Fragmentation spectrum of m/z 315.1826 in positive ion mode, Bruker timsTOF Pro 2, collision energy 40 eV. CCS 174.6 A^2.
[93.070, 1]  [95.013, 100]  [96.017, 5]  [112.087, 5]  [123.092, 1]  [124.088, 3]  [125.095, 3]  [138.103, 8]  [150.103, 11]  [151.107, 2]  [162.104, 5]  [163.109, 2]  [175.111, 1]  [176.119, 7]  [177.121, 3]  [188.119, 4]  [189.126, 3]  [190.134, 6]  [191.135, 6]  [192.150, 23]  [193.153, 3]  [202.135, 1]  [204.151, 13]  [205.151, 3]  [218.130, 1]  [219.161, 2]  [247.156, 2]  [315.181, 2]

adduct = [M+H]+
formula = C17H22N4O2
smiles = CC(C)c1n[nH]c(C2CN(C(=O)c3ccco3)CC2C2CC2)n1
